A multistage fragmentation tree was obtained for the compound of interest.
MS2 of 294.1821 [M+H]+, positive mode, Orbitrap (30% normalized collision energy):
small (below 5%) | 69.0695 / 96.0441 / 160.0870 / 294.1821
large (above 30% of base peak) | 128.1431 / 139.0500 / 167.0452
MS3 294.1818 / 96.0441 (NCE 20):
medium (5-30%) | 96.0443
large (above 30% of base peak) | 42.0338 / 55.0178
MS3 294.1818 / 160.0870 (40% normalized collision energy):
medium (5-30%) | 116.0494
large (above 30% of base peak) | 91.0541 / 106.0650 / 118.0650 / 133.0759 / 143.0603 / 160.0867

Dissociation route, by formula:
C15H24N3O3+, minus C10H18N2O2 gives C5H6NO+
Formula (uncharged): C15H23N3O3
Which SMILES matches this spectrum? Cc1[nH]c(=O)[nH]c(=O)c1CC(=O)N1CC(C)CCCC1C
